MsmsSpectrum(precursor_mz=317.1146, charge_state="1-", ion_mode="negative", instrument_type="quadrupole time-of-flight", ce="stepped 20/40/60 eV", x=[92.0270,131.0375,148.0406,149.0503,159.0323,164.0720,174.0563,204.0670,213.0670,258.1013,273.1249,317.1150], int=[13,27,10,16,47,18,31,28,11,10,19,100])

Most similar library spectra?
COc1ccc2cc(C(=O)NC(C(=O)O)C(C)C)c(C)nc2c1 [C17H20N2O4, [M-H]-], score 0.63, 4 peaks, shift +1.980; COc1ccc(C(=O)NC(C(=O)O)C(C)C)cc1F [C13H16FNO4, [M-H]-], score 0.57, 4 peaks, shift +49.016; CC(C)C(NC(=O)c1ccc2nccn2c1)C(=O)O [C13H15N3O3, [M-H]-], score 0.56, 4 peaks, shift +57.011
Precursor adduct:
[M-H]-
Which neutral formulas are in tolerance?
C16H18N2O5 (+1.0 ppm), C13H19FN2O6 (-2.6 ppm), C9H16ClFN10 (-4.1 ppm), C14H23O6P (-4.2 ppm); 57 CHNOPSFCl formulas within 10 ppm
Which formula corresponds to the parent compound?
C16H18N2O5
Fragment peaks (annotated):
273.1249 C15H17N2O3-; 258.1013 C14H14N2O3-; 213.0670 C12H9N2O2-; 174.0563 C10H8NO2-; 159.0323 C9H5NO2-; 149.0503 C8H7NO2-; 131.0375 C8H5NO-; 92.0270 C6H4O-
Detected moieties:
carboxylic acid, methoxy, tertiary amine, benzene ring, morpholine
Compound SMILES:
COc1ccc(-c2cnc(CN3CCOCC3C(=O)O)o2)cc1
